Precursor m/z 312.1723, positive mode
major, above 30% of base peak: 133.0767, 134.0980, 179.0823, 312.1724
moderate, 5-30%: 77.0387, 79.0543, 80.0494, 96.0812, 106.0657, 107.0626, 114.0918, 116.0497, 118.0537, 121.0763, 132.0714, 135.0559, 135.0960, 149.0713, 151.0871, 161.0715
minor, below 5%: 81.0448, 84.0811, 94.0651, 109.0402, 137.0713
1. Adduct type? [M+H]+
2. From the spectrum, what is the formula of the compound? C15H22FN3O3
3. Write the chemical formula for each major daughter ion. 161.0715 C9H9N2O+, 151.0871 C8H11N2O+, 149.0713 C8H9N2O+, 134.0980 C6H13FNO+, 114.0918 C6H12NO+, 106.0657 C7H8N+, 96.0812 C6H10N+, 79.0543 C6H7+
4. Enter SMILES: O=C(c1c[nH]nc1C1CCOCC1)N1CCCC(F)(CO)C1
5. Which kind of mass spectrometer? Bruker timsTOF Pro 2
6. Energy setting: stepped 20/40/60 eV
7. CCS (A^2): 166.9
